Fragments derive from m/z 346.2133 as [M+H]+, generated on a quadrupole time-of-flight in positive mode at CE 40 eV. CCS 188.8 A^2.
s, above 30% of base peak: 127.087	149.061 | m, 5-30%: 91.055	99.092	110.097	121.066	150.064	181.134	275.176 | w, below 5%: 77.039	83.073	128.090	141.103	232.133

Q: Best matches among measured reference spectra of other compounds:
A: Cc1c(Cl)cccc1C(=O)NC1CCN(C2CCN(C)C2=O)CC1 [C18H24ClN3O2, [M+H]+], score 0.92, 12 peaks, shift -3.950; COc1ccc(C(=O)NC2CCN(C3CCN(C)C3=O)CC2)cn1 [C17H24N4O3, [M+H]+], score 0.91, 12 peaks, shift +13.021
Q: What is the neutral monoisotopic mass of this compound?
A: 345.2052
Q: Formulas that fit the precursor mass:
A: C16H28FN3O4 (-1.0 ppm), C19H27N3O3 (+2.3 ppm), C9H28FN9O2S (-3.0 ppm), C12H24FN9O2 (+6.7 ppm); 26 CHNOPSFCl formulas within 10 ppm
Q: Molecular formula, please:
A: C19H27N3O3
Q: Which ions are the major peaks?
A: 275.176 C16H23N2O2+, 181.134 C10H17N2O+, 149.061 C9H9O2+, 127.087 C6H11N2O+, 121.066 C8H9O+, 110.097 C7H12N+, 99.092 C5H11N2+, 91.055 C7H7+
Q: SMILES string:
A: COc1cc(C(=O)NC2CCN(C3CCN(C)C3=O)CC2)ccc1C
